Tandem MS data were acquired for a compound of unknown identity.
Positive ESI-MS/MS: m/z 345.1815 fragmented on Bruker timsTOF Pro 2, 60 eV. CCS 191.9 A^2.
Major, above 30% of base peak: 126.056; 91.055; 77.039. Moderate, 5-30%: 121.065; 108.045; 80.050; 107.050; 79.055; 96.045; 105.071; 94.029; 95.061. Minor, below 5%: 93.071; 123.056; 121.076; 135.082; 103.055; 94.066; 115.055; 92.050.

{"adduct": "[M+H]+", "neutral_mass": "344.1736", "precursor_ion": "C19H25N2O4+", "fragments": "126.056 C6H8NO2+; 91.055 C7H7+; 77.039 C6H5+", "diagnostic_ions": "91.055 = benzyl/tropylium, 77.039 = phenyl", "formula": "C19H24N2O4", "rdbe": "9", "groups": "amide; alcohol; benzene ring", "smiles": "CCC(C)c1ccccc1OCC(=O)N1CC(c2cc(CO)on2)C1"}
